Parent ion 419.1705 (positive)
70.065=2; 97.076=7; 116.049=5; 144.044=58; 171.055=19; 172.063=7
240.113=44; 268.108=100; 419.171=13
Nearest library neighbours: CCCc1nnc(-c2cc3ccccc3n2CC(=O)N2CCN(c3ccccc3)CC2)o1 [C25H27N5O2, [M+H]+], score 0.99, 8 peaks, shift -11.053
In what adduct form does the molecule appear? [M+H]+
Write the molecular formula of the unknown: C23H22N4O4
Structure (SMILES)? CCCc1nnc(-c2cc3ccccc3n2CC(=O)Nc2ccc3c(c2)OCCO3)o1
MS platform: Orbitrap ID-X
Energy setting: NCE 15/20/60 merged
